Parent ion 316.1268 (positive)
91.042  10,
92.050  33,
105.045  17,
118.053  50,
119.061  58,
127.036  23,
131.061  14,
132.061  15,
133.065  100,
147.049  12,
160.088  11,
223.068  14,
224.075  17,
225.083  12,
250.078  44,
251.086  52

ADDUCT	[M+H]+
FORMULA	C17H15F2N3O
FRAGMENTS	133.065 C9H9O+, 119.061 C7H7N2+, 118.053 C7H6N2+
NAME	2-[2-(2,4-difluorophenyl)morpholin-4-yl]-1H-1,3-benzodiazole
SMILES	c1ccc2[nH]c(N3CCOC(c4ccc(F)cc4F)C3)nc2c1
INSTRUMENT	Bruker timsTOF Pro 2
COLLISION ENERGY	60 eV
